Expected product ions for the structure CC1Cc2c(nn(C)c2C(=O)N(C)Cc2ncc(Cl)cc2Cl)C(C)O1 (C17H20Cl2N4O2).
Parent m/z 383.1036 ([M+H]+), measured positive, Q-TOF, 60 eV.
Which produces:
149.072	100	C8H9N2O+
159.973	25	C6H4Cl2N+
80.050	20
121.076	14	C7H9N2+
94.065	12
125.004	8
106.053	5	C6H6N2+
105.044	4	C6H5N2+
Collision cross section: 190.9
